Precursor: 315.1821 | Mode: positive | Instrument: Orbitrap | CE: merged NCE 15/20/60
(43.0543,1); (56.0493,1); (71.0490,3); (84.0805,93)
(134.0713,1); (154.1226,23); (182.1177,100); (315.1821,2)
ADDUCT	[M+H]+
NEUTRAL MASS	314.1743
CANDIDATE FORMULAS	C10H22N10S (-0.4 ppm), C9H24ClFN8O (+0.8 ppm), C12H25F3N4S (-1.2 ppm), C17H22N4O2 (+1.7 ppm), C15H27N2O3P (-3.5 ppm); 14 CHNOPSFCl formulas within 5 ppm
FORMULA	C17H22N4O2
PRECURSOR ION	C17H23N4O2+
SMILES	CCCC(=O)N1CCCCC1C(=O)Nc1nc2ccccc2[nH]1
